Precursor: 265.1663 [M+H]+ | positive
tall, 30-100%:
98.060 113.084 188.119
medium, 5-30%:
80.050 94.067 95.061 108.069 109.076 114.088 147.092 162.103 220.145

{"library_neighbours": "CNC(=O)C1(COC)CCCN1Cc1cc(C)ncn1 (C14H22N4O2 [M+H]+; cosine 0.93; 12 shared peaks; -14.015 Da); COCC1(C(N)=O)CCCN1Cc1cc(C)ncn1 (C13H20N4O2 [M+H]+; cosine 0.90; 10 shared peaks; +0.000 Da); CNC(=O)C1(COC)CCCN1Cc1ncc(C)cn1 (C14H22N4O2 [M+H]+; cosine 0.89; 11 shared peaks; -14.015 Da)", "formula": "C13H20N4O2", "neutral_losses": "CH3NO (formamide (or NH3 + CO)) to 220.145", "groups": "amide; methoxy; tertiary amine; pyrrolidine; pyrimidine", "name": "2-(methoxymethyl)-1-[(5-methylpyrimidin-2-yl)methyl]pyrrolidine-2-carboxamide", "smiles": "COCC1(C(N)=O)CCCN1Cc1ncc(C)cn1", "instrument": "Bruker timsTOF Pro 2", "collision_energy": "40 eV", "ccs": "158.9"}
